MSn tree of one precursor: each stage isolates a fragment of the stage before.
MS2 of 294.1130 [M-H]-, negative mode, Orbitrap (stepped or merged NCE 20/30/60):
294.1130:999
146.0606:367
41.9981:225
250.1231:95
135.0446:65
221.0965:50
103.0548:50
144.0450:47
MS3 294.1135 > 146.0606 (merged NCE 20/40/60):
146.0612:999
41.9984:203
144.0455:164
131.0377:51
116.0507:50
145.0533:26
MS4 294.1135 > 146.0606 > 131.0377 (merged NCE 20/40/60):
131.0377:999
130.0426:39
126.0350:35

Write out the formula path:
C18H16NO3- -(C9H8O2)-> C9H8NO- -(CH3)-> C8H5NO-
1. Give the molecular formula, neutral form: C18H17NO3
2. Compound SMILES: O=C(O)c1ccc(CCNC(=O)C2Cc3ccccc32)cc1
